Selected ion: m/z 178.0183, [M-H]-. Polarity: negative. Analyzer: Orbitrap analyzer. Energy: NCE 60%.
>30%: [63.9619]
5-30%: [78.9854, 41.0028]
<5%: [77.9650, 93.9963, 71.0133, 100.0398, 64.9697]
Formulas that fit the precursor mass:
C5H9NO4S (+1.9 ppm), C4H7FN3O2P (-2.3 ppm), C8H6ClN3 (+3.1 ppm), C5H7ClFN3O (-3.3 ppm)
Determine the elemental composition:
C5H9NO4S
Write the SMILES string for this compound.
C1C(C(=O)O)CN1S(C)(=O)=O
